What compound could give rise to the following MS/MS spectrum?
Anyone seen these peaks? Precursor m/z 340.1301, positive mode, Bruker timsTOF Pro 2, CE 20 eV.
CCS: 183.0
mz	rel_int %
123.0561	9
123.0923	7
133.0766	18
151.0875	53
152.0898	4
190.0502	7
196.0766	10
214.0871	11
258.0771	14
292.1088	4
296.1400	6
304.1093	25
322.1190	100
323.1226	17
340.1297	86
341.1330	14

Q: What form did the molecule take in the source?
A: [M+H]+
Q: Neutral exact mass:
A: 339.1219
Q: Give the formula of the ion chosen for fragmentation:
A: C18H18N3O4+
Q: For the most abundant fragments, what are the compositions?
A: 322.1190 C18H16N3O3+, 304.1093 C18H14N3O2+, 258.0771 C14H12NO4+, 151.0875 C8H11N2O+, 133.0766 C8H9N2+
Q: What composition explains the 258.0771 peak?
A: C14H12NO4+
Q: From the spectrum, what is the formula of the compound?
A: C18H17N3O4
Q: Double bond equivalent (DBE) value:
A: 12
Q: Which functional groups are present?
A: amide; benzene ring; pyrazole
Q: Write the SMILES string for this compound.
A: Cn1nccc1C1OCCC1NC(=O)c1coc(=O)c2ccccc12
